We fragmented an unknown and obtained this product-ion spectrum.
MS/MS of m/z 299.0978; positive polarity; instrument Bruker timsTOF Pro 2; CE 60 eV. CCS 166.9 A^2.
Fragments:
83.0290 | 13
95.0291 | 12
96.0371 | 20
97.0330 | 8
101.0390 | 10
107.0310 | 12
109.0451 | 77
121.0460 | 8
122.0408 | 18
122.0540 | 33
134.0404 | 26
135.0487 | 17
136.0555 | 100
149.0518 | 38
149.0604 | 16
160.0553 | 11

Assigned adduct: [M+H]+. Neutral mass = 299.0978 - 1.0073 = 298.0905 Da.
Taking C12H15FN4O2S from the 43 candidates at 10 ppm (+1.8 ppm error, RDBE 7).
Identify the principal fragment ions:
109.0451 C7H6F+, loss of C5H10N4O2S; fluorobenzyl
96.0371 C6H5F+, loss of C6H11N4O2S
95.0291 C6H4F+, loss of C6H12N4O2S
Substructure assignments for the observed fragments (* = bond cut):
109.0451 *c1ccc(F)c(C)c1
96.0371 *c1ccc(F)c(*)c1
95.0291 *c1ccc(F)c(*)c1
Compound: 2-[2-(ethanesulfonyl)ethyl]-5-(4-fluoro-3-methylphenyl)-2H-1,2,3,4-tetrazole. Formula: C12H15FN4O2S. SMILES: CCS(=O)(=O)CCn1nnc(-c2ccc(F)c(C)c2)n1.
